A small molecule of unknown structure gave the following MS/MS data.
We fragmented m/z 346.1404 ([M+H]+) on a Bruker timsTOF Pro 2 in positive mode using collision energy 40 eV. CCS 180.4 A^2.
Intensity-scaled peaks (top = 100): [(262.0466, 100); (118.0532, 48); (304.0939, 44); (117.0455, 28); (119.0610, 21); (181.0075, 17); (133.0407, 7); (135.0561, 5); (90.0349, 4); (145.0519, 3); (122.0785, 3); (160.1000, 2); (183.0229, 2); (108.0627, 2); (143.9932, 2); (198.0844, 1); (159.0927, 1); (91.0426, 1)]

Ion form [M+H]+; neutral M computed as 346.1404 - 1.0073 = 345.1331.
Candidate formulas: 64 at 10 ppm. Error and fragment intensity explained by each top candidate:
C10H19N9O3S -0.1 ppm, 99%
C9H21ClFN7O4 +1.1 ppm, 99%
C15H21F2N3O2S +2.5 ppm, 99%
Tied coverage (C15H21F2N3O2S / C10H19N9O3S). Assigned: C15H21F2N3O2S | +2.5 ppm | RDBE 6
Observed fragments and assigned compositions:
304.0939 C12H16F2N3O2S+, loss of propene (C3H6)
262.0466 C9H10F2N3O2S+, loss of C6H12
181.0075 C7H5N2O2S+, loss of C8H17F2N
122.0785 C5H10F2N+, loss of C10H12N2O2S
The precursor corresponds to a C15H21F2N3O2S species with structure CC(C)N(CC(F)F)S(=O)(=O)c1ccc2c(cnn2C(C)C)c1.
